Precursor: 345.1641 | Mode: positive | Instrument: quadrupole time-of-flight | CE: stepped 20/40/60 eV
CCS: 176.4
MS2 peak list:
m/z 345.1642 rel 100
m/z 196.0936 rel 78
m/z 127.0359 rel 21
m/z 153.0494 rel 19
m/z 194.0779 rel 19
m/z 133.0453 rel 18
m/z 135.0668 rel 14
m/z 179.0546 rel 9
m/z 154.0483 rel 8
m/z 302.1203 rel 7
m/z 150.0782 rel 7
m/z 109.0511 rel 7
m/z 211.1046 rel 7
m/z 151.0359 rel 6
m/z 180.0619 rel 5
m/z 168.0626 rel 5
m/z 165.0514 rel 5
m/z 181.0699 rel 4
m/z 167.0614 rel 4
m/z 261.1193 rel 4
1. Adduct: [M+H]+
2. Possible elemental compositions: C17H18F2N6 (+2.1 ppm), C14H25ClN6S (+5.3 ppm), C21H25ClO2 (+7.3 ppm), C12H21FN8OS (+7.3 ppm), C12H29N2O5PS (+9.7 ppm); 64 CHNOPSFCl formulas within 10 ppm
3. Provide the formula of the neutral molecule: C17H18F2N6
4. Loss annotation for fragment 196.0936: C6H7N5
5. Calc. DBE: 11
6. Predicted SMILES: Cc1cc(NC2CCN(C)C2c2ccc(F)c(F)c2)n2ncnc2n1
